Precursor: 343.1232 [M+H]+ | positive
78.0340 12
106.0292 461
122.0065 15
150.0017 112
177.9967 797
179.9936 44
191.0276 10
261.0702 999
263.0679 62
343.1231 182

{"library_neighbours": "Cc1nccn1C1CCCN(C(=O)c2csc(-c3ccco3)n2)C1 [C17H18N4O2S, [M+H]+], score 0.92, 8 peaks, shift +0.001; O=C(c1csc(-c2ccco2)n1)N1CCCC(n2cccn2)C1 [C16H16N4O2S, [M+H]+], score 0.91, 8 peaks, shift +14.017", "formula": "C17H18N4O2S", "precursor_ion": "C17H19N4O2S+", "fragments": "261.0702 C13H13N2O2S+, 177.9967 C8H4NO2S+, 150.0017 C7H4NOS+", "smiles": "n1c(C(=O)N2CCCC2Cn2cc(C)cn2)csc1-c1ccco1", "name": "2-(furan-2-yl)-4-{2-[(4-methyl-1H-pyrazol-1-yl)methyl]pyrrolidine-1-carbonyl}-1,3-thiazole", "instrument": "Bruker timsTOF Pro 2", "collision_energy": "20/40/60 eV combined", "ccs": "182.5"}
